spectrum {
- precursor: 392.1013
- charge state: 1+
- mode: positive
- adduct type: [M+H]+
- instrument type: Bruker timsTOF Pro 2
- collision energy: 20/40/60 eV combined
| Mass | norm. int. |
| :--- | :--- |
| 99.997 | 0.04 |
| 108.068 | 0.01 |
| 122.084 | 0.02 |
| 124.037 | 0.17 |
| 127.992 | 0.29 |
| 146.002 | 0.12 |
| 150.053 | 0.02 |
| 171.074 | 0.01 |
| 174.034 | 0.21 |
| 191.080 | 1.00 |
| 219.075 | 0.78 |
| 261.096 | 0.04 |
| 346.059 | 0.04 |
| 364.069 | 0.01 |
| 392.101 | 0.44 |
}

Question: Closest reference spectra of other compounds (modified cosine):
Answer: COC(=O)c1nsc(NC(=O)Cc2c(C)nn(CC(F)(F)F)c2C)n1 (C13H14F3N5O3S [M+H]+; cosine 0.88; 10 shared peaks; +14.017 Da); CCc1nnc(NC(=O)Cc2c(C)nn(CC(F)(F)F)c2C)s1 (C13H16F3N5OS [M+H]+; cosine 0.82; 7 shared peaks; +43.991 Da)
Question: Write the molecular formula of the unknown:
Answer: C14H16F3N5O3S
Question: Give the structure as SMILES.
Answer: CCOC(=O)c1nnc(NC(=O)Cc2c(C)nn(CC(F)(F)F)c2C)s1
